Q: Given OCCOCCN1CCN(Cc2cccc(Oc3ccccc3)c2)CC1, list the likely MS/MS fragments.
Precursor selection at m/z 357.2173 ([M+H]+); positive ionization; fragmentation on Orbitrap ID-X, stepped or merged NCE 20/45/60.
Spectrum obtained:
- high (30-100%): 183.0806 [C13H11O+] 357.2172 [C21H29N2O3+]
- mid (5-30%): 99.0914 [C5H11N2+] 111.0914 [C6H11N2+] 155.0854 [C12H11+] 165.0699 [C13H9+] 168.0571 [C12H8O+] 173.1285 [C8H17N2O2+]
